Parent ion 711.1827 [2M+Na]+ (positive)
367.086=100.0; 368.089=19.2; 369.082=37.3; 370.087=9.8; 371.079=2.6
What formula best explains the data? C15H21ClN2O3S. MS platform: Bruker timsTOF Pro 2. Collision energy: 40 eV. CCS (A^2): 259.9.
